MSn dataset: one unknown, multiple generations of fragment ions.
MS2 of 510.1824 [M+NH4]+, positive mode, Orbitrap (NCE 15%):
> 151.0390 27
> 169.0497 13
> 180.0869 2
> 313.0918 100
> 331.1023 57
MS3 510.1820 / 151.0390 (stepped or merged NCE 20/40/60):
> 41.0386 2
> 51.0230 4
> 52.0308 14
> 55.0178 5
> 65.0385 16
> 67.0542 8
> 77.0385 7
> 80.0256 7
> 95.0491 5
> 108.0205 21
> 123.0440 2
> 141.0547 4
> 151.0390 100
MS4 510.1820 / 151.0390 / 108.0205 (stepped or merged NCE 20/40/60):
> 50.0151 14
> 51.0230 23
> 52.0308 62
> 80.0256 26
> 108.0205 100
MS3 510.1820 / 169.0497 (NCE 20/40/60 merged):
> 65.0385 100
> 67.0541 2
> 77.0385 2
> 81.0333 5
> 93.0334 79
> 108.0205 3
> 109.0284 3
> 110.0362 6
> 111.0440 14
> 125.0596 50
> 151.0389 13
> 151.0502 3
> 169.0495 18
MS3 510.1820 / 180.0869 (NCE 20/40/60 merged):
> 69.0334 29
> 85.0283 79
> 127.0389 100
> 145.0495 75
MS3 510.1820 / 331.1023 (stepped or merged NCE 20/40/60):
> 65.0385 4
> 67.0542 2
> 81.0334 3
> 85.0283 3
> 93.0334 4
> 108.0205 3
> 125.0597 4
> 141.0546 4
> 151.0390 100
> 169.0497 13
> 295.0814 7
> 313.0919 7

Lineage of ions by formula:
C20H32NO14+, minus C12H25NO11 gives C8H7O3+, minus C2H3O gives C6H4O2+
C20H32NO14+, minus C12H23NO10 gives C8H9O4+
C20H32NO14+, minus C6H13NO5 gives C14H19O9+
1. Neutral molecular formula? C20H28O14
2. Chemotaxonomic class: Hydrolyzable tannins
3. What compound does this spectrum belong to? 6-O-Vanilloylsucrose
4. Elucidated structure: COc1cc(C(=O)OCC2OC(OC3(CO)OC(CO)C(O)C3O)C(O)C(O)C2O)ccc1O
